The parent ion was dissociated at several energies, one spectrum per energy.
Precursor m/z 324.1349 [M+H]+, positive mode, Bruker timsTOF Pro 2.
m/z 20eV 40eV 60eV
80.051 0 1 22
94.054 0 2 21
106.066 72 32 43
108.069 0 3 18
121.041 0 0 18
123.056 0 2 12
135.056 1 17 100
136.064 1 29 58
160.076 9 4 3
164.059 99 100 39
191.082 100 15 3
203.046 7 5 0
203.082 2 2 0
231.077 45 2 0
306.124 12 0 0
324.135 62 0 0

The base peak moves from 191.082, C10H11N2O2+, at the lowest energy to 135.056, C7H7N2O+, at the highest.
FRAGMENTS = 306.124 C18H16N3O2+; 231.077 C12H11N2O3+; 191.082 C10H11N2O2+; 164.059 C8H8N2O2+; 136.064 C7H8N2O+; 135.056 C7H7N2O+; 123.056 C6H7N2O+; 121.041 C6H5N2O+
FORMULA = C18H17N3O3
SMILES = O=C1COc2cc(NC3CCN(c4ccccc4)C3=O)ccc2N1
NAME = 7-[(2-oxo-1-phenylpyrrolidin-3-yl)amino]-3,4-dihydro-2H-1,4-benzoxazin-3-one
